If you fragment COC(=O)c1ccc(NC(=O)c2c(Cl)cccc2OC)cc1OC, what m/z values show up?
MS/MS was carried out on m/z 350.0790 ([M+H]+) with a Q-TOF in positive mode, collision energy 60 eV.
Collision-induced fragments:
75.0241:6[C6H3+] 77.0394:9[C6H5+] 111.0003:23[C6H4Cl+] 113.0154:4[C6H6Cl+] 125.9871:61[C6H3ClO+] 138.9965:9[C7H4ClO+] 141.0110:3[C7H6ClO+] 153.9821:52[C7H3ClO2+] 169.0058:100[C8H6ClO2+]
CCS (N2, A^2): 181.9
